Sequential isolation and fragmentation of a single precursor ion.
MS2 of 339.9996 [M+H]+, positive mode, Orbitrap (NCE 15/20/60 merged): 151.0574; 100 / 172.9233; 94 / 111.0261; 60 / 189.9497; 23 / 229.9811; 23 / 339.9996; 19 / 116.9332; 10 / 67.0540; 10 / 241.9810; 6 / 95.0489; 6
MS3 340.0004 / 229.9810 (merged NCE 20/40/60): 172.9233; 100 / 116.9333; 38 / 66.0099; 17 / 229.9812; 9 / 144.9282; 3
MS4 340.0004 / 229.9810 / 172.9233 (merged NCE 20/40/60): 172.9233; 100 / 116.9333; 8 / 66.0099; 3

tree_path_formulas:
C14H15BrNO2S+, minus C6H6S gives C8H9BrNO2+, minus C3H7N gives C5H2BrO2+
From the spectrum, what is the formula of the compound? C14H14BrNO2S
Which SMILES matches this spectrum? O=C(c1ccc(Br)o1)N(CCc1cccs1)C1CC1
